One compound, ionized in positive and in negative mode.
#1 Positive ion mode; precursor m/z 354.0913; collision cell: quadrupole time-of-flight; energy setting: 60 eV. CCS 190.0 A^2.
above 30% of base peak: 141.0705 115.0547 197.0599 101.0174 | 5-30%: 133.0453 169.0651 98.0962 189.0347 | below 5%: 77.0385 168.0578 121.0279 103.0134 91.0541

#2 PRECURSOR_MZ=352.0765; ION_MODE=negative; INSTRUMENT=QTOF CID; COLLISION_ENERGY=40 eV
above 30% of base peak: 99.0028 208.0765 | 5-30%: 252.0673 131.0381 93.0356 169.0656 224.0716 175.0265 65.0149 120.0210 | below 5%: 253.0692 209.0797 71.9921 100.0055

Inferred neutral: 353.0840 from 354.0913 as [M+H]+; 353.0838 from 352.0765 as [M-H]-
- Determine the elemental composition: C18H15N3O3S
- Main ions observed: from the [M+H]+ precursor, 197.0599 C13H9O2+; 169.0651 C12H9O+; 141.0705 C11H9+; 101.0174 C3H5N2S+; 77.0385 C6H5+
- Structure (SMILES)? O=C(CNC(=O)c1ccc(Oc2ccccc2)cc1)Nc1nccs1
